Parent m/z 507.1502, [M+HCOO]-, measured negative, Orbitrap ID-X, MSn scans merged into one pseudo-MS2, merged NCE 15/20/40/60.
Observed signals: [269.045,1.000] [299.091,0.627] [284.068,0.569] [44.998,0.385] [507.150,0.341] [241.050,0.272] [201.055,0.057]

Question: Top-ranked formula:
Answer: C23H26O10
Question: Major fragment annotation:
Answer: 299.091 C17H15O5-, 284.068 C16H12O5-, 44.998 CHO2-
Question: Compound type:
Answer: Furanoisoflavonoids
Question: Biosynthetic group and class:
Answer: Shikimates and Phenylpropanoids / Isoflavonoids / Pterocarpan
Question: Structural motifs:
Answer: alcohol, methoxy, glycoside, benzene ring
Question: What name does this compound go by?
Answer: Methylnissolin-3-O-glucoside
Question: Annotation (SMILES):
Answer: COc1ccc2c(c1OC)OC1c3ccc(OC4OC(CO)C(O)C(O)C4O)cc3OCC21
Question: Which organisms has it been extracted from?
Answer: Astragalus mongholicus
